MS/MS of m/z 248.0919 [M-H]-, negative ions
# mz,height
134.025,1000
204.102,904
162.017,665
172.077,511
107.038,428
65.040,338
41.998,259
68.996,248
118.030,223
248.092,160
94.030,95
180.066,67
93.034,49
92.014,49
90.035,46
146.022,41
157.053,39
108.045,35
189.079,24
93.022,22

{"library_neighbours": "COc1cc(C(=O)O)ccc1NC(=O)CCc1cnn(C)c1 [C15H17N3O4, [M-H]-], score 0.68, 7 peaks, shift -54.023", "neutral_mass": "249.1001", "candidate_formulas": "C7H16N5O3P (+0.4 ppm), C8H15F4NO3 (+1.5 ppm), C14H16FNS (+1.7 ppm), C11H17F2NOS (-2.9 ppm), C13H15NO4 (-3.7 ppm); 6 CHNOPSFCl formulas within 5 ppm", "formula": "C13H15NO4", "fragments": "204.102 C12H14NO2-, 172.077 C11H10NO-, 134.025 C7H4NO2-", "smiles": "COc1ccccc1N1CC(C(=O)O)CCC1=O", "instrument": "Orbitrap ID-X, MSn scans merged into one pseudo-MS2", "collision_energy": "NCE 20/30/40/60 merged"}
